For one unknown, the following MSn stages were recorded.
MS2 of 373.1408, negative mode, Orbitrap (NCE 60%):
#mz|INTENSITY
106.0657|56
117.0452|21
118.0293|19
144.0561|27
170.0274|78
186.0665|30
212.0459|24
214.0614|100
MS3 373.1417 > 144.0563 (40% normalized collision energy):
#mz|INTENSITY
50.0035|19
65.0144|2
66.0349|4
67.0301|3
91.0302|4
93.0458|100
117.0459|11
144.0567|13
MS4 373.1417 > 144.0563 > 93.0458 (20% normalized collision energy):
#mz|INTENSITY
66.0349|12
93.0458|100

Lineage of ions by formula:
C20H17N6O2- -(C12H11N3O2)-> C8H6N3- -(C3HN)-> C5H5N2-
Adduct: [M-H]-
Formula: C20H18N6O2
Smiles: COc1cccc(-c2cc(NC(=O)c3cccc(-n4cccn4)n3)n(C)n2)c1
